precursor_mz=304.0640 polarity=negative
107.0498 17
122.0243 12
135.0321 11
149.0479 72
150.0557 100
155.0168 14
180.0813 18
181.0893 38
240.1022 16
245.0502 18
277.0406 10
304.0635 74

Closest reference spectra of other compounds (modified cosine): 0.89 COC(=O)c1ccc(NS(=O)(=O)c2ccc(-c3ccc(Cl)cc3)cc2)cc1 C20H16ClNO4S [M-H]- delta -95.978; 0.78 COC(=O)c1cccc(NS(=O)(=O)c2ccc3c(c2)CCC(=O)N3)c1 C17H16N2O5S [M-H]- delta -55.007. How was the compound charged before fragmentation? [M-H]-. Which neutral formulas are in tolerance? C15H15NO4S (-3.0 ppm), C9H14F3NO7 (-3.1 ppm), C13H9F2N5O2 (-3.8 ppm), C7H17ClFN5O3S (-3.9 ppm); 26 CHNOPSFCl formulas within 5 ppm. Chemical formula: C15H15NO4S. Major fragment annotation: 277.0406 C13H11NO4S-, 245.0502 C13H11NO2S-, 155.0168 C7H7O2S-, 150.0557 C8H8NO2-, 149.0479 C8H7NO2-, 135.0321 C7H5NO2-, 107.0498 C7H7O-. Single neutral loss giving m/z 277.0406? C2H3. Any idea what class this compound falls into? Benzene and substituted derivatives / Toluenes. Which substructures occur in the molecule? ester, methoxy, aniline nitrogen, sulfonamide, benzene ring. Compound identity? MSAB. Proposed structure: COC(=O)c1cccc(NS(=O)(=O)c2ccc(C)cc2)c1. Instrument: Orbitrap ID-X. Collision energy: 45% (normalized).
